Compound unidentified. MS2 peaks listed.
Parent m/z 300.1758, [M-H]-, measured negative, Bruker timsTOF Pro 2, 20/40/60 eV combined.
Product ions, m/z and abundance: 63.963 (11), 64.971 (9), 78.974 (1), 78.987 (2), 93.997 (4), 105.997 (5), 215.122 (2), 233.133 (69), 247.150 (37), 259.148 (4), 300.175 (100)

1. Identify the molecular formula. C14H27N3O2S
2. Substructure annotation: tertiary amine, nitrile, sulfonamide, piperidine
3. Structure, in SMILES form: CC1CC(C)CN(CC(C)NS(=O)(=O)CCCC#N)C1
